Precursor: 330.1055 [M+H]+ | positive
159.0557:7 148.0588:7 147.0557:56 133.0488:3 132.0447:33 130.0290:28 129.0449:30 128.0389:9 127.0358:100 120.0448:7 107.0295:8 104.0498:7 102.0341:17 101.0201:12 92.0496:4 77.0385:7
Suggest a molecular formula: C17H13F2N3O2
Motif-indicating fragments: 77.0385 = phenyl
Detected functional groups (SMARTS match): amide, benzene ring, pyrimidine, aryl fluoride
Q: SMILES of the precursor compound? O=C(Cc1ccc(F)c(F)c1)NCc1nc2ccccc2c(=O)[nH]1
Which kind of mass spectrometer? Bruker timsTOF Pro 2
Energy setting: 60 eV
Collision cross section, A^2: 175.1
